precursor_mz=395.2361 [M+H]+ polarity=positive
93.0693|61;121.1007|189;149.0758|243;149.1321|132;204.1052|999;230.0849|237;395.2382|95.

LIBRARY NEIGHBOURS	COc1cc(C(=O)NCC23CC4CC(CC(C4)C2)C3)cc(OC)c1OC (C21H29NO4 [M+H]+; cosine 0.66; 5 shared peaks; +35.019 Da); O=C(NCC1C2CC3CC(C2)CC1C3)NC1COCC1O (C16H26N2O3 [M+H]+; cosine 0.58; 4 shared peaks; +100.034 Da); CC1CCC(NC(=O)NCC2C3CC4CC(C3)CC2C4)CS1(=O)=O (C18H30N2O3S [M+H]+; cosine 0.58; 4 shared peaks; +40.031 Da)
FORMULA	C21H34N2O3S
PRECURSOR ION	C21H35N2O3S+
SMILES	O=C(NCC12CC3CC(CC(C3)C1)C2)N1CCC2(CC1)CCS(=O)(=O)CC2
INSTRUMENT	Orbitrap ID-X
COLLISION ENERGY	NCE 45%
